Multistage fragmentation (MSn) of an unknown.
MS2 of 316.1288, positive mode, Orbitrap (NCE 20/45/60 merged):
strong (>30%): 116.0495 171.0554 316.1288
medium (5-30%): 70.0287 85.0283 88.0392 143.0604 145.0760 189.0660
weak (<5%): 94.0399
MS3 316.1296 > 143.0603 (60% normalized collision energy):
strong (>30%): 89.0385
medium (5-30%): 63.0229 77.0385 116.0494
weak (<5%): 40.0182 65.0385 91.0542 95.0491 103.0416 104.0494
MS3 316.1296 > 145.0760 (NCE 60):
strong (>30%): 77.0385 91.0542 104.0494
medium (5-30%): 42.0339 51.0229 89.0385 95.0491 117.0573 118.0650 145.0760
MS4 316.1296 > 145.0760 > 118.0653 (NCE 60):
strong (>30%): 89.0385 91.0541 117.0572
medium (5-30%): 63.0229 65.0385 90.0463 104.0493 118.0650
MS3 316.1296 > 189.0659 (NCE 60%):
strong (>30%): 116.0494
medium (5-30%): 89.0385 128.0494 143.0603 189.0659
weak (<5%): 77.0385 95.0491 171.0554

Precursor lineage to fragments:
C16H18N3O4+ -(C7H11NO4)-> C9H7N2+
C16H18N3O4+ -(C7H9NO4)-> C9H9N2+ -(CHN)-> C8H8N+
1. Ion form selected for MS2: [M+H]+
2. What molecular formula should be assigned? C16H17N3O4
3. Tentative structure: C1COC(CC(=O)O)CN1C(=O)c1cncn1-c1ccccc1
